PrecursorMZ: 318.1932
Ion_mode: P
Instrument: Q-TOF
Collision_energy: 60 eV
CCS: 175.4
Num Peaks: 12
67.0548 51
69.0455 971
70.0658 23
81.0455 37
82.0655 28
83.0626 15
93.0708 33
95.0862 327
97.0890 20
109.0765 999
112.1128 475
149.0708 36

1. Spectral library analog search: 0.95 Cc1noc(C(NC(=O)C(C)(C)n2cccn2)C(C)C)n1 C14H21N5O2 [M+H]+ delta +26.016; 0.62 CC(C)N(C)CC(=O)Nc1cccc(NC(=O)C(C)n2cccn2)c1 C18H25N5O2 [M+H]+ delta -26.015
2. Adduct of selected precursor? [M+H]+
3. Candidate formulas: C16H23N5O2 (+2.4 ppm), C11H24ClN9 (+5.1 ppm), C11H23F4N5O (+6.5 ppm), C13H27N5O2S (-8.3 ppm), C13H24F5N3 (-9.8 ppm); 15 CHNOPSFCl formulas within 10 ppm
4. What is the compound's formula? C16H23N5O2
5. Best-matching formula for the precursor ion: C16H24N5O2+
6. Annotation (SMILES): C(C)(C)(C(=O)NC(c1nc(C2CC2)no1)C(C)C)n1cccn1
